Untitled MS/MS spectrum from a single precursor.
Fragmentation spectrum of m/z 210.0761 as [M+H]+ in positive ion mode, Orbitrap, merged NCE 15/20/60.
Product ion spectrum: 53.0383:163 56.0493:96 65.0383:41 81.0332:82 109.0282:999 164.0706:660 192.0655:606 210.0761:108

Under [M+H]+, neutral M equals 210.0761 - 1.0073 = 209.0688 Da.
Candidate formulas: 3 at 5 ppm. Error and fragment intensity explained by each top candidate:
C10H11NO4 +0.1 ppm, 100%
C8H13F2NOS +1.1 ppm, 37%
C5H12ClN5O2 +4.2 ppm, 10%
Second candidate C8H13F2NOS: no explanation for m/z 109.0282. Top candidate C10H11NO4: C6H5O2+.
Result: C10H11NO4 explains the most MS/MS signal at +0.1 ppm, RDBE 6.
Key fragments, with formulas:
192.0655 C10H10NO3+, loss of water (H2O)
164.0706 C9H10NO2+, loss of formic acid (or H2O + CO) (CH2O2)
109.0282 C6H5O2+, loss of C4H7NO2
81.0332 C5H5O+, loss of C5H7NO3
65.0383 C5H5+, loss of C5H7NO4
56.0493 C3H6N+, loss of C7H6O4
53.0383 C4H5+, loss of C6H7NO4
Matched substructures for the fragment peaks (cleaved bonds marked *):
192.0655 *C(=O)C1(NC(=O)c2occc2C)CC1
164.0706 *C1(NC(=O)c2occc2C)CC1
109.0282 *C(=O)c1occc1C
81.0332 *c1occc1C
Record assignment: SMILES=Cc1ccoc1C(=O)NC1(C(=O)O)CC1; formula=C10H11NO4
